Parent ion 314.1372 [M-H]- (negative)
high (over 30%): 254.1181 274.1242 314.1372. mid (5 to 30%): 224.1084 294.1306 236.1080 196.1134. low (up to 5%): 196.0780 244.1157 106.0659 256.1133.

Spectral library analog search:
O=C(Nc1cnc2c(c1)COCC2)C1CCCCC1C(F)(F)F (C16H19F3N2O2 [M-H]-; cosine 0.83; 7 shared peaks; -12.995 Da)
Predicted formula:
C16H20F3NO2
Fragment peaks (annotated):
294.1306 C16H18F2NO2-, 274.1242 C16H17FNO2-, 254.1181 C16H16NO2-, 196.1134 C14H14N-, 106.0659 C7H8N-
Notes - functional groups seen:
amide; alcohol; benzene ring; trifluoromethyl
Candidate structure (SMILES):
O=C(Nc1ccc(CCO)cc1)C1CCCCC1C(F)(F)F
MS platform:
Bruker timsTOF Pro 2
Collision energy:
stepped 20/40/60 eV
CCS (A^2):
185.6
